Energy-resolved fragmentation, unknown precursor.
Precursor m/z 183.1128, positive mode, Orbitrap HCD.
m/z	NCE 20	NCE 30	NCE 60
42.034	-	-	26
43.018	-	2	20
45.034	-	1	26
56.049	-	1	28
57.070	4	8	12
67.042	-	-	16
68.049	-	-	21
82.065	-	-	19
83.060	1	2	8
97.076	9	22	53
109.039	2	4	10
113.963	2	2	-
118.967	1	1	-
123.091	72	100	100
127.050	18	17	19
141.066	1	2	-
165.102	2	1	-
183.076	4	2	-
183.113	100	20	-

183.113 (C9H15N2O2+) dominates at low energy and 123.091 (C7H11N2+) at high energy.
Identify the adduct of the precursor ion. [M+H]+
Fragmentation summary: 123.091 C7H11N2+; 97.076 C5H9N2+; 57.070 C4H9+; 45.034 C2H5O+; 43.018 C2H3O+
Which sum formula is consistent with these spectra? C9H14N2O2
What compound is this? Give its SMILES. Cc1n[nH]c(C)c1C(C)CC(=O)O
